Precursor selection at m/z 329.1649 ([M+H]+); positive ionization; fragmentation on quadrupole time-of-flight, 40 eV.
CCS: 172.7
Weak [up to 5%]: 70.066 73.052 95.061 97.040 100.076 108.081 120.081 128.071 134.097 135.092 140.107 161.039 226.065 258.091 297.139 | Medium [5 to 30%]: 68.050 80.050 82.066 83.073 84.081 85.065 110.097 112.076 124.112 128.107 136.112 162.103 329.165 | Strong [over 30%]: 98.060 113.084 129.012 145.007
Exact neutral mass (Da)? 328.1569
What's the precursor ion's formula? C14H25N4O3S+
Annotate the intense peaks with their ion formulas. 145.007 C4H5N2O2S+, 136.112 C9H14N+, 129.012 C4H5N2OS+, 128.107 C7H14NO+, 110.097 C7H12N+, 98.060 C5H8NO+, 84.081 C5H10N+, 80.050 C5H6N+
Deduce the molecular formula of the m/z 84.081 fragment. C5H10N+
What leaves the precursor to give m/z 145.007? C10H20N2O
Determine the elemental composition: C14H24N4O3S
Index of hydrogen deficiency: 5
functional_groups: methoxy; tertiary amine; sulfonamide; pyrrolidine; pyrazole
Predicted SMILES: COC1CC(CN2CCCC2)N(S(=O)(=O)c2cnn(C)c2)C1
